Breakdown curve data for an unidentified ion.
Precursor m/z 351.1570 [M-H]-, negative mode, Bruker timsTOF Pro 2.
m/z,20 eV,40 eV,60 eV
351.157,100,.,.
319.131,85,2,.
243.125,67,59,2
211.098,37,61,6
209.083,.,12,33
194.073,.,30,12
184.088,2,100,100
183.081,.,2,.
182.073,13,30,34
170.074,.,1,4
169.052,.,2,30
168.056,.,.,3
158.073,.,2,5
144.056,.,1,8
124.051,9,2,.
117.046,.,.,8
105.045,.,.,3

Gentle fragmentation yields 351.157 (C18H19N6O2-) as the main ion, while stronger fragmentation makes 184.088 (C11H10N3-) the main ion.
1. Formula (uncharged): C18H20N6O2
2. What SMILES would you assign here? COC1CC(c2nc(-c3cccnc3)c[nH]2)N(C(=O)Cn2cccn2)C1
